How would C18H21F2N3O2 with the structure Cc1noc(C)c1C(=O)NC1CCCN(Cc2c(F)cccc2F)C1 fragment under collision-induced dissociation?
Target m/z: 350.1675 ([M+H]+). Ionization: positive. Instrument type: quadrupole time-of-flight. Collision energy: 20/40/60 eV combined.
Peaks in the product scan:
82.0300;0.05  101.0207;0.03  124.0403;0.05  127.0364;1.00  207.1139;0.10
210.1098;0.47  350.1685;0.99
Ion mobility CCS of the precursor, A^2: 184.3
